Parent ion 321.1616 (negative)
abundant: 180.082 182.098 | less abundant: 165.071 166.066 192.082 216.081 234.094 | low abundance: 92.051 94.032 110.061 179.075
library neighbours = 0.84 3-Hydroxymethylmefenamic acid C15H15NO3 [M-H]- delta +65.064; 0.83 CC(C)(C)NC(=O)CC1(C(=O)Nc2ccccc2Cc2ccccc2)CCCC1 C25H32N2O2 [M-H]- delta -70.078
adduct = [M-H]-
formula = C20H22N2O2
smiles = CC1CC(C(=O)Nc2ccccc2Cc2ccccc2)CC(=O)N1
instrument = Bruker timsTOF Pro 2
collision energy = 60 eV
ccs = 181.7
